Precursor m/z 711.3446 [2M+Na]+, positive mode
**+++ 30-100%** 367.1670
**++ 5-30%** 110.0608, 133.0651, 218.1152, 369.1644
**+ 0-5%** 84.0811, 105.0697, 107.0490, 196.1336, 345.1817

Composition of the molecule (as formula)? C16H28N2O4S. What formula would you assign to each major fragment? 218.1152 C11H17NNaO2+, 133.0651 C9H9O+, 110.0608 C6H8NO+, 107.0490 C7H7O+. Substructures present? amide, sulfonamide, piperidine. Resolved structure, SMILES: O=C(CC1CCCO1)N1CCC(S(=O)(=O)N2CCCCC2)CC1. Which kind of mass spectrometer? Bruker timsTOF Pro 2. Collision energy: 60 eV. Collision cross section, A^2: 253.8.
